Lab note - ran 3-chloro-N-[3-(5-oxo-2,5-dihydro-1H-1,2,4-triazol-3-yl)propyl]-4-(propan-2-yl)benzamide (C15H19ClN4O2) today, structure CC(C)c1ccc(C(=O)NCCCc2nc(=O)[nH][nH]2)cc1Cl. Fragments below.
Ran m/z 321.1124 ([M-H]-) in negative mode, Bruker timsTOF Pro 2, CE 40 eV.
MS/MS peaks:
(124.0514 100%) / (321.1119 54%) / (196.0524 50%) / (167.0567 17%) / (175.0876 16%) / (265.1117 13%) / (263.0954 6%) / (174.0800 5%) / (97.0286 5%) / (161.0958 4%) / (285.1363 3%) / (173.0351 2%) / (188.0710 2%) / (305.0823 2%) / (125.0476 2%) / (265.1056 2%)
